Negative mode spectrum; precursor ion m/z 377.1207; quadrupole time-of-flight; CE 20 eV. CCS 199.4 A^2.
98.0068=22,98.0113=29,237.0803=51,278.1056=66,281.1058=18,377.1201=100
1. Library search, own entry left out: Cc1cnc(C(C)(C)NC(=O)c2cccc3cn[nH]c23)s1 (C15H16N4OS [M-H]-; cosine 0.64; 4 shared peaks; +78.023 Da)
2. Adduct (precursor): [M-H]-
3. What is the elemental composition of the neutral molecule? C18H23ClN4OS
4. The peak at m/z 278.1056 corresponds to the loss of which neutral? C4H5NS
5. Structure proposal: s1cc(C)nc1C(C)(C)NC(=O)NC1CCN(c2ccc(Cl)cc2)C1
